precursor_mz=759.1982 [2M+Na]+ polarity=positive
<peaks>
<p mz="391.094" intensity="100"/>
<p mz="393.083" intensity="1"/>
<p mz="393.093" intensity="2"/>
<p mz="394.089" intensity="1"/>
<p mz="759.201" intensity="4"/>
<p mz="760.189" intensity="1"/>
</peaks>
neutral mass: 368.1042
formula: C16H20N2O6S
precursor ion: C32H40N4NaO12S2+
instrument: Bruker timsTOF Pro 2
collision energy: 20 eV
ccs: 256.1
